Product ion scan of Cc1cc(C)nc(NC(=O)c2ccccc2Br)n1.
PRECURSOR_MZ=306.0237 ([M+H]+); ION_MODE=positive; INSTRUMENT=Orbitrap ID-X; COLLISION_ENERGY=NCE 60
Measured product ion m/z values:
66.0335: 2%
67.0287: 3%
82.0647: 3%
94.0409: 16%
107.0599: 2% "C6H7N2+"
125.0705: 17%
172.9594: 7%
182.9438: 100% "C7H4BrO+"
